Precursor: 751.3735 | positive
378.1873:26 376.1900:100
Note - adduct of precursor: [2M+H]+
Neutral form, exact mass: 375.1826
What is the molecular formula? C19H26ClN5O
Give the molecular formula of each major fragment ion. 376.1900 C19H27ClN5O+
MS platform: Bruker timsTOF Pro 2
Which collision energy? 20 eV
CCS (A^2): 276.5
